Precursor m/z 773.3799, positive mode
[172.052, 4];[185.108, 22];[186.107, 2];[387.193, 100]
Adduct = [2M+H]+
Formula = C22H22N6O
Smiles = Cc1nn(-c2ccccc2)c(C)c1CN(C)C(=O)c1ccc(-n2cncn2)cc1
Instrument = Bruker timsTOF Pro 2
Collision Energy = stepped 20/40/60 eV
Ccs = 272.8
